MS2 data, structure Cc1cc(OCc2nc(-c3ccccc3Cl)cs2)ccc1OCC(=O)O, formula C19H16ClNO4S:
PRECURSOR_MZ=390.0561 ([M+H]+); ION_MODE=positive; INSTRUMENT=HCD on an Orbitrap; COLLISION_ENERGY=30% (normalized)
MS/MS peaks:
167.9798 132
207.9986 999
209.0064 666
331.0430 63
